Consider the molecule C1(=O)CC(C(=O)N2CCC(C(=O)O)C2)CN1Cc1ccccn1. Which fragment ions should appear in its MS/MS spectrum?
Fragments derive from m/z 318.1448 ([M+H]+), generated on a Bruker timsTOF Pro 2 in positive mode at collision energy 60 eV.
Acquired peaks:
92.050:999 C6H6N+,93.058:385 C6H7N+,121.076:328 C7H9N2+,65.038:52 C5H5+
CCS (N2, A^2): 173.4
